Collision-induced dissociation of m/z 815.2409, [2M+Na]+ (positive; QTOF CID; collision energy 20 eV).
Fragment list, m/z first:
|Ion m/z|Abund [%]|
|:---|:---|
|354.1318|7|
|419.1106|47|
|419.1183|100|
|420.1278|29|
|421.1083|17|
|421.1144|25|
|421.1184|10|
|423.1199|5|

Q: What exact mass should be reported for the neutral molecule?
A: 396.1256
Q: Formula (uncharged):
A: C20H20N4O3S
